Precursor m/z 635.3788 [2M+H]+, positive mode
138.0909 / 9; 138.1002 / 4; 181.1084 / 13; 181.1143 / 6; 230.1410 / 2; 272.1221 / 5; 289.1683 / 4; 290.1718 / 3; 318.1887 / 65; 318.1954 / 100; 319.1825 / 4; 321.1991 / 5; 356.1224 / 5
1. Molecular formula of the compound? C16H23N5O2
2. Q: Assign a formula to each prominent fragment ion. 181.1084 C8H13N4O+, 138.0909 C8H12NO+
3. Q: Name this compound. N-[1-(1-methyl-1H-pyrazol-4-yl)-2-oxopyrrolidin-3-yl]-6-azaspiro[2.5]octane-1-carboxamide
4. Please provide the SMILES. Cn1cc(N2CCC(NC(=O)C3CC34CCNCC4)C2=O)cn1
5. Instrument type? Bruker timsTOF Pro 2
6. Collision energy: 40 eV
